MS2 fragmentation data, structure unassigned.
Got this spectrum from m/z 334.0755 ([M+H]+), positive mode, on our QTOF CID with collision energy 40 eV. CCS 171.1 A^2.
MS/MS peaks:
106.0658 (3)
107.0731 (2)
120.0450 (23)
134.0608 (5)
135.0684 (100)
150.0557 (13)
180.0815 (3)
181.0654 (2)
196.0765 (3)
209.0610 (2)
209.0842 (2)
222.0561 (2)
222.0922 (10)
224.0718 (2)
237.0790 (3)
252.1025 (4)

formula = C16H15NO5S
smiles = c1ccc2c(c1)N(S(=O)(=O)c1ccc(C)cc1C(=O)O)CCO2
name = 2-(3,4-dihydro-2H-1,4-benzoxazine-4-sulfonyl)-5-methylbenzoic acid
